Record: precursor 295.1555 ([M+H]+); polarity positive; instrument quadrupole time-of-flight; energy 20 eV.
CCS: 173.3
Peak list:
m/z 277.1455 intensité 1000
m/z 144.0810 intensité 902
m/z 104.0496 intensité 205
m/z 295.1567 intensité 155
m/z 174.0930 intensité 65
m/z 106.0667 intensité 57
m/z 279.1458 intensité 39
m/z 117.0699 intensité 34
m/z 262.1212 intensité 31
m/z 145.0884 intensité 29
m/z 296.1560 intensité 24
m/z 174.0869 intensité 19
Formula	C17H18N4O
Name	(3-{[1-(1-phenyl-1H-1,2,3-triazol-4-yl)ethyl]amino}phenyl)methanol
Smiles	N(c1cccc(CO)c1)C(C)c1cn(-c2ccccc2)nn1
